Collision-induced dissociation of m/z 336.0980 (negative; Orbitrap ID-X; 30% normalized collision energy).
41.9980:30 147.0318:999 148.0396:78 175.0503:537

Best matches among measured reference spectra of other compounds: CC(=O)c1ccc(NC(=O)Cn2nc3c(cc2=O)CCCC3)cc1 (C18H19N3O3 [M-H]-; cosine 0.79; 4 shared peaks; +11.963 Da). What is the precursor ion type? [M-H]-. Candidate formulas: C13H15F4N3O3 (+1.0 ppm), C15H19ClF3NO2 (-1.1 ppm), C10H16F5N3O4 (-2.4 ppm), C18H15N3O4 (-2.9 ppm); 35 CHNOPSFCl formulas within 5 ppm. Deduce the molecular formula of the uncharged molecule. C18H15N3O4. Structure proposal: CC(=O)c1cccc(NC(=O)Cn2nc(-c3ccco3)ccc2=O)c1.
